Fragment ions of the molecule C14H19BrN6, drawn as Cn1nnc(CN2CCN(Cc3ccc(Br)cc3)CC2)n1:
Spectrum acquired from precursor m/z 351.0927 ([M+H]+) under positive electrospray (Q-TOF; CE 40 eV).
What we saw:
m/z 70.0660(0.03); 84.0695(0.04); 98.0843(0.03); 168.9654(1.00); 224.0075(0.06); 267.0499(0.25)
Ion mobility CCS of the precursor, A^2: 173.4
